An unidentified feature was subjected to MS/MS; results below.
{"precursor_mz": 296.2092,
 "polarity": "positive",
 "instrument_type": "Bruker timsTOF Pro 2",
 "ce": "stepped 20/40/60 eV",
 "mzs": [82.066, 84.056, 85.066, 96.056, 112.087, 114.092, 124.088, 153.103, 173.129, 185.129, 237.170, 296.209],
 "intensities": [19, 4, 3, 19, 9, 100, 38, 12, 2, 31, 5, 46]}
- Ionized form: [M+H]+
- Deduce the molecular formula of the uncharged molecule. C14H25N5O2
- Write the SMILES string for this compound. CCn1nnc(C)c1CN1CCCC1(COC)C(=O)NC
